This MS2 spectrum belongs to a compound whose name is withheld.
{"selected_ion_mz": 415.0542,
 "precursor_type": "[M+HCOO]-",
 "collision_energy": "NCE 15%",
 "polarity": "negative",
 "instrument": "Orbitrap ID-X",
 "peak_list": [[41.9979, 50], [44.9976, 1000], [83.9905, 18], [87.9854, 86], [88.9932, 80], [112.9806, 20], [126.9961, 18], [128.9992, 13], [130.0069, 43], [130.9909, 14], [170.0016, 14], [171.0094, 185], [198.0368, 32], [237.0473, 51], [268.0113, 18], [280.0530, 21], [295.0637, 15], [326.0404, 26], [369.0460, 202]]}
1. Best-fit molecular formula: C17H14N4O2S2
2. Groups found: amide; aniline nitrogen; thioether; benzene ring
3. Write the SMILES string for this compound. NC(=O)CSc1nnc(CN2c3ccccc3Sc3ccccc32)o1
4. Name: 2-{[5-(10H-phenothiazin-10-ylmethyl)-1,3,4-oxadiazol-2-yl]sulfanyl}acetamide
